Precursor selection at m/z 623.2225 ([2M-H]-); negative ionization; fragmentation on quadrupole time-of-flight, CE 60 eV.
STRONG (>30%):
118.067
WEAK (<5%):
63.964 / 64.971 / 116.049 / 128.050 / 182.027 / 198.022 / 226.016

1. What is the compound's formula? C14H20N2O4S
2. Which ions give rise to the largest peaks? 118.067 C8H8N-
3. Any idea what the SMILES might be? c1cccc(CC(NS(=O)(=O)N2CCCC2C)C(=O)O)c1
